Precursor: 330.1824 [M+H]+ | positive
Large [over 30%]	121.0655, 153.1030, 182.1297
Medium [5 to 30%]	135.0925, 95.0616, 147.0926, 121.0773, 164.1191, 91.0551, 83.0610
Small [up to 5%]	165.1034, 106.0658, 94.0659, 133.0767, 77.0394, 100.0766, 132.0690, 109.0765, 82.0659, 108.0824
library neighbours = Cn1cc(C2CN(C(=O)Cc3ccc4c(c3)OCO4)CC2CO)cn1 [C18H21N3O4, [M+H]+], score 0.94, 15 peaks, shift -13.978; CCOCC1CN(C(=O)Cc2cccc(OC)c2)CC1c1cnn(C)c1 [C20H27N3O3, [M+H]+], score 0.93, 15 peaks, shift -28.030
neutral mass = 329.1739
candidate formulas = C12H29Cl2N5O (+0.6 ppm), C18H23N3O3 (+3.6 ppm), C18H23F4N (-4.7 ppm), C13H29F2N3S2 (-6.0 ppm), C15H27N3O3S (-6.7 ppm); 34 CHNOPSFCl formulas within 10 ppm
formula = C18H23N3O3
fragments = 182.1297 C9H16N3O+, 153.1030 C8H13N2O+, 121.0655 C8H9O+
diagnostic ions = 91.0551 = benzyl/tropylium
groups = amide, alcohol, methoxy, benzene ring, pyrrolidine, pyrazole
smiles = COc1cccc(CC(=O)N2CC(CO)C(c3cnn(C)c3)C2)c1
instrument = Bruker timsTOF Pro 2
collision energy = 40 eV
ccs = 184.8
